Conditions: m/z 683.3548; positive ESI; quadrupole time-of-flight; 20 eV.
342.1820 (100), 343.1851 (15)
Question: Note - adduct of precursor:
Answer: [2M+H]+
Question: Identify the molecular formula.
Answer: C19H23N3O3
Question: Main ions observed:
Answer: 342.1820 C19H24N3O3+
